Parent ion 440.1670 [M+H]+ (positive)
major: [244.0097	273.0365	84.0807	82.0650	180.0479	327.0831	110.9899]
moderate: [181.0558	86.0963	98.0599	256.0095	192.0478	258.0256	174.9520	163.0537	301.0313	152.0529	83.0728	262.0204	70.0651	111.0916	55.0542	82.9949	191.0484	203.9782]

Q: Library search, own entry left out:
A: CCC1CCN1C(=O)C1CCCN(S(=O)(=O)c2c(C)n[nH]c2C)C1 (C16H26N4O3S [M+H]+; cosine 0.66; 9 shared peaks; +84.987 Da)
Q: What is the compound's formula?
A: C20H29N3O4S2
Q: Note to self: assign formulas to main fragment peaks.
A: 327.0831 C14H19N2O3S2+; 273.0365 C10H13N2O3S2+; 244.0097 C9H10NO3S2+; 181.0558 C9H11NOS+; 180.0479 C9H10NOS+; 110.9899 C5H3OS+; 84.0807 C5H10N+; 82.0650 C5H8N+
Q: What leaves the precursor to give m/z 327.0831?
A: C6H11NO
Q: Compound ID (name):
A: N-CYCLOPENTYL-1-{[4-(PYRROLIDINE-1-CARBONYL)THIOPHEN-2-YL]SULFONYL}PIPERIDINE-4-CARBOXAMIDE
Q: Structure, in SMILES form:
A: O=C(NC1CCCC1)C1CCN(S(=O)(=O)c2cc(C(=O)N3CCCC3)cs2)CC1
Q: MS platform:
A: Orbitrap ID-X
Q: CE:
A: NCE 60%
